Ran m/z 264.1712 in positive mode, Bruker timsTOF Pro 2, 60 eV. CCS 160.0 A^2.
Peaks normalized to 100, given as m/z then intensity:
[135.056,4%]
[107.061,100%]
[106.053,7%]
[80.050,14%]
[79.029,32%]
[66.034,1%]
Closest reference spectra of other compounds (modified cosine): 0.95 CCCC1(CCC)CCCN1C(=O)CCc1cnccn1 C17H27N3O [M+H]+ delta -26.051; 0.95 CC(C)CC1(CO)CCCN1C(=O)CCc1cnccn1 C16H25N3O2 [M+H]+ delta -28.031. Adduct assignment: [M+H]+. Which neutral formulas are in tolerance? C14H21N3O2 (+2.1 ppm), C11H22FN3O3 (-2.3 ppm), C13H26ClNO2 (-4.9 ppm), C9H22ClN7 (+5.3 ppm), C7H18FN9O (+7.9 ppm); 7 CHNOPSFCl formulas within 10 ppm. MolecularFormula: C14H21N3O2. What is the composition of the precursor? C14H22N3O2+. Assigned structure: O=C(CCc1cnccn1)N1CCCCCC1CO.
